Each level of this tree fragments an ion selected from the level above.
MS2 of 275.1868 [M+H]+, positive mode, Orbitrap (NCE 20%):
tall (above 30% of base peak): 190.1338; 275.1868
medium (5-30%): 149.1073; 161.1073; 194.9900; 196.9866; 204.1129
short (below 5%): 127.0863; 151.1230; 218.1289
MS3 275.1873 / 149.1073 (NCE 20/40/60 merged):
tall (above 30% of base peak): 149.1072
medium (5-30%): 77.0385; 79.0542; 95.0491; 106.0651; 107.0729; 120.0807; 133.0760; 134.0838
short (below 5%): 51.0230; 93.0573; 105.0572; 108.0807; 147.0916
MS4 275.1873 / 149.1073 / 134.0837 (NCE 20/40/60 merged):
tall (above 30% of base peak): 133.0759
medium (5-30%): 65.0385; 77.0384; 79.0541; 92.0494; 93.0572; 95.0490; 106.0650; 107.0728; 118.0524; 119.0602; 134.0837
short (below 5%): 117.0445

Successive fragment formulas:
C15H23N4O+, minus C6H10N2O gives C9H13N2+, minus CH3 gives C8H10N2+
1. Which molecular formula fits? C15H22N4O
2. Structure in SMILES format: C=CCNC(=O)CN1CCc2ccnc(N(C)C)c2C1
